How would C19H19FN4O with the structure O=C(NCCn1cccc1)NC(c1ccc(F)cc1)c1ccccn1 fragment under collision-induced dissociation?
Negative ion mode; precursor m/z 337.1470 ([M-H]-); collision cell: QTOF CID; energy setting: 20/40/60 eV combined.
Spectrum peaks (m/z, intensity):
337.1468 237; 270.1042 72; 227.0617 858; 201.0889 132; 201.0828 999; 120.0248 64; 95.0301 101; 66.0347 183
CCS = 184.9
